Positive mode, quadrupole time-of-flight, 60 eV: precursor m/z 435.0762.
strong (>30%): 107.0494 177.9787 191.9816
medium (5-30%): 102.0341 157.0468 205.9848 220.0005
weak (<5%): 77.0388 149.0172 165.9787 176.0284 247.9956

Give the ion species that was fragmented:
[M+H]+
Mass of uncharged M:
434.0683
Top-ranked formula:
C19H16F2N4O2S2
Parent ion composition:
C19H17F2N4O2S2+
Identify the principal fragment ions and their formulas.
107.0494 C7H7O+; 77.0388 C6H5+
Precursor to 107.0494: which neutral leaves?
C12H10F2N4OS2
List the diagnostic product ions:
107.0494 = hydroxybenzyl, 77.0388 = phenyl
Give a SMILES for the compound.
CN(Cc1ccc(OC(F)F)cc1)C(=O)CSc1nnc2sc3ccccc3n12
